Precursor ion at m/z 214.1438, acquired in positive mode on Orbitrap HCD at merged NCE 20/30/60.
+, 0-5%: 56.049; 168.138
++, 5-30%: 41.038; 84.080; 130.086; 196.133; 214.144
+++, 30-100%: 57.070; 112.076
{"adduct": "[M+H]+", "formula": "C11H19NO3", "smiles": "CC(C)(C)C(=O)N1CCCC(C(=O)O)C1"}
